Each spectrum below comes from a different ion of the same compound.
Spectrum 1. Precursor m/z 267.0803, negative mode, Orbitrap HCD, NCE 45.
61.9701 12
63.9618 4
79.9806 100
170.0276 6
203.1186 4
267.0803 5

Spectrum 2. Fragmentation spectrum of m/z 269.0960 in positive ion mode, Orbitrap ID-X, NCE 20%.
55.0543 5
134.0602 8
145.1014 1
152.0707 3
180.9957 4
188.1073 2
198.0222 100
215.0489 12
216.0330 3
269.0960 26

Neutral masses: 268.0876 from 267.0803 as [M-H]-, 268.0887 from 269.0960 as [M+H]+.
Formula: C12H16N2O3S
Fragments: from the [M-H]- precursor, 170.0276 C7H8NO2S-, 79.9806 H2NO2S-, 63.9618 O2S-, 61.9701 NOS-
Smiles: Cc1ccc(S(N)(=O)=O)c(C(=O)NCC2CC2)c1
